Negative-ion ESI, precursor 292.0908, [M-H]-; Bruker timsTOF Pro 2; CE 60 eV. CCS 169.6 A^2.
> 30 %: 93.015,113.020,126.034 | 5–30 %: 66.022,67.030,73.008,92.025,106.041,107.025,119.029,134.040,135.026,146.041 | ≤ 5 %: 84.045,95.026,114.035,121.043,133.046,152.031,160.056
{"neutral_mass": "293.0976", "precursor_ion": "C14H12F2N3O2-", "fragments": "146.041 C9H5FN-, 134.040 C8H5FN-, 113.020 C6H3F2-, 93.015 C6H2F-, 92.025 C4H2N3-", "formula": "C14H13F2N3O2", "rdbe": "9", "groups": "amide, benzene ring, morpholine, pyrazole, aryl fluoride", "smiles": "O=C(c1cn[nH]c1)N1CCOC(c2ccc(F)cc2F)C1"}
